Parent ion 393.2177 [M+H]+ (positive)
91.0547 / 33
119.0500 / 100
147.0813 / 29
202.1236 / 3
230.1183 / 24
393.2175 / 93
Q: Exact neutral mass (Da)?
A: 392.2100
Q: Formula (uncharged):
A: C24H28N2O3
Q: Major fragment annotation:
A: 230.1183 C14H16NO2+, 202.1236 C13H16NO+, 147.0813 C10H11O+, 119.0500 C8H7O+, 91.0547 C7H7+
Q: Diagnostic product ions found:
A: 91.0547 = benzyl/tropylium
Q: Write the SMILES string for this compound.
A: Cc1ccc(C(=O)N2CCCC(C(=O)NCCc3ccc4c(c3)CCO4)C2)cc1
Q: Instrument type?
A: Bruker timsTOF Pro 2
Q: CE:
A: 20/40/60 eV combined
Q: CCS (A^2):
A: 194.2
